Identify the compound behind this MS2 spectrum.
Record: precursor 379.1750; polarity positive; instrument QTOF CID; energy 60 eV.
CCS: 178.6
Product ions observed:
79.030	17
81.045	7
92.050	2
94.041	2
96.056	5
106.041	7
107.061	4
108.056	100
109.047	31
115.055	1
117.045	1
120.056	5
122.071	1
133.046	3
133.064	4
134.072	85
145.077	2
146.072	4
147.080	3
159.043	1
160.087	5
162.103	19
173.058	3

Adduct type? [M+H]+. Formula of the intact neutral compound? C19H21F3N4O. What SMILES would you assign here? N(C(=O)CC(c1ccccc1)C(F)(F)F)C1CCN(c2ncccn2)CC1. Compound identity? 4,4,4-trifluoro-3-phenyl-N-[1-(pyrimidin-2-yl)piperidin-4-yl]butanamide.
